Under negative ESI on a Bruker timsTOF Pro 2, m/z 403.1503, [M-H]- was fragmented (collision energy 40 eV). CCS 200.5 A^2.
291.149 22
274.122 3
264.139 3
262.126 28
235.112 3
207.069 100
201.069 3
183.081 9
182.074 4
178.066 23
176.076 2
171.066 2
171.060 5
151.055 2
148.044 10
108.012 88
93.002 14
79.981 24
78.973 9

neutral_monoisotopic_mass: 404.1570
Formula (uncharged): C21H25FN2O3S
Precursor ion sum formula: C21H24FN2O3S-
Key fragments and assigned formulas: 291.149 C19H19N2O-, 207.069 C14H9NO-, 178.066 C13H8N-, 108.012 C2H6NO2S-, 79.981 H2NO2S-
Single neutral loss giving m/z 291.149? C2H5FO2S
Sum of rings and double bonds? 10
Elucidated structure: O=S(=O)(CC)N1CCC(C(=O)NCc2ccc(-c3ccccc3)cc2F)CC1
